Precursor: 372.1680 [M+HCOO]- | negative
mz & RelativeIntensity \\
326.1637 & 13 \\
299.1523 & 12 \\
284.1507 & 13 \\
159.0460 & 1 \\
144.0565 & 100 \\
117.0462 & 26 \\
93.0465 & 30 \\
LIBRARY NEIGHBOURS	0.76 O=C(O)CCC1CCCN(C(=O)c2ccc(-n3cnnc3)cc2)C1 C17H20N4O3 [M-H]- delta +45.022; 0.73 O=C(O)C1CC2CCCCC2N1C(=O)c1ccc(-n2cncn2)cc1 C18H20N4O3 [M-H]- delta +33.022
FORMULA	C17H21N5O2
FRAGMENTS	326.1637 C17H20N5O2-; 299.1523 C16H19N4O2-; 284.1507 C15H18N5O-; 144.0565 C8H6N3-; 93.0465 C5H5N2-
RDBE	10
SMILES	CC(=O)N1CCC(NC(=O)c2cnn(-c3ccncc3)c2)CC1C
NAME	N-(1-acetyl-2-methylpiperidin-4-yl)-1-(pyridin-4-yl)-1H-pyrazole-4-carboxamide
INSTRUMENT	Bruker timsTOF Pro 2
COLLISION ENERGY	40 eV
CCS	191.2
